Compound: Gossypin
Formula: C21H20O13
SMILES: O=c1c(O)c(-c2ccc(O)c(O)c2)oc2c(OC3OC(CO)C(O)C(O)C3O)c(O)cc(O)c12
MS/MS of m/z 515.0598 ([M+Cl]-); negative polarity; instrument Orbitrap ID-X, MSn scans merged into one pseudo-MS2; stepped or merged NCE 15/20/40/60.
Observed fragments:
139.003:217 165.990:80 166.998:323 193.985:44 194.993:282 231.029:65 245.045:100 271.024:112[C14H7O6-] 299.019:165[C15H7O7-] 316.022:175[C15H8O8-] 317.030:999[C15H9O8-] 479.084:426[C21H19O13-]
